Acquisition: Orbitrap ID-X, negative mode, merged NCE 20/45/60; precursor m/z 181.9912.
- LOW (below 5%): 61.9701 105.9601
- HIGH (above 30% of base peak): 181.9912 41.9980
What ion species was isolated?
[M-H]-
Proposed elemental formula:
C7H5NO3S
Label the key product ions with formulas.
41.9980 CNO-
Which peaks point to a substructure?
41.9980 = cyanate
Predicted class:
Organoheterocyclic compounds > Benzothiazoles
Functional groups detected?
lactam; sulfonamide; benzene ring
Output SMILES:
S1(=O)(=O)NC(=O)c2ccccc21
State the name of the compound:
saccharin
